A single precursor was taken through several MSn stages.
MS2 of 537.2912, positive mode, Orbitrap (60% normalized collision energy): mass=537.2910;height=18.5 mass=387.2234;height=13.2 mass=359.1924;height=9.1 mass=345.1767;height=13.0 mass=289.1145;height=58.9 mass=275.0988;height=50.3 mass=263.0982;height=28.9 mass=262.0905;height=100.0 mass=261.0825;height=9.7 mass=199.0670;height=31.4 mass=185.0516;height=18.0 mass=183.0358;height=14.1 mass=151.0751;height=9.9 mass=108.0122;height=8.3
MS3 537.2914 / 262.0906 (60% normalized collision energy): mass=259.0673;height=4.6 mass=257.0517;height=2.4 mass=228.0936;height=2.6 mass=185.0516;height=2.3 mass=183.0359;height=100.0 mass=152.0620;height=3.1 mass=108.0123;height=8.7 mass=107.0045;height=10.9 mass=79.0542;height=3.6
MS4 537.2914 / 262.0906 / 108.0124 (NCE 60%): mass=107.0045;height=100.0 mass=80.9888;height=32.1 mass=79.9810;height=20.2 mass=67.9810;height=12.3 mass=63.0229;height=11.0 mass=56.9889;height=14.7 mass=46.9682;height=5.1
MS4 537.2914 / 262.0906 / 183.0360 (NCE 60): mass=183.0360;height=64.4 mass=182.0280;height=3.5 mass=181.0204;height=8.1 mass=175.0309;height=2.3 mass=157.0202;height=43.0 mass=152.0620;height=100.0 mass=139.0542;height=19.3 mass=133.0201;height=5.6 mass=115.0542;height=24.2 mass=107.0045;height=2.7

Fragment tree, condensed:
C36H42O2P+, minus C18H27O2 gives C18H15P+, minus C6H7 gives C12H8P+
adduct: [M]+
formula: C36H42O2P+
smiles: c1cccc([P+](CCCCCCCCCCC2=CC(=O)C(C)=C(C)C2=O)(c2ccccc2)c2ccccc2)c1
name: SKQ-1 ion
